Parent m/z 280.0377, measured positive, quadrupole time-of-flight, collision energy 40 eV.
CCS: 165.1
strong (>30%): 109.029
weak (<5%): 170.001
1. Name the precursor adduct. [M+H]+
2. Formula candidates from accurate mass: C13H10ClNO4 (+2.1 ppm), C10H12F2NO2PS (+3.5 ppm), C9H8F3N3O2S (+5.3 ppm), C6H12F2NO7P (-5.5 ppm); 48 CHNOPSFCl formulas within 10 ppm
3. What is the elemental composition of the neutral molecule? C13H10ClNO4
4. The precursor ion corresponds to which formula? C13H11ClNO4+
5. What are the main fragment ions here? 109.029 C6H5O2+
6. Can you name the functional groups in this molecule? carboxylic acid; amide; benzene ring; furan; aryl chloride
7. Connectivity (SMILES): Cc1ccc(C(=O)Nc2cc(Cl)cc(C(=O)O)c2)o1
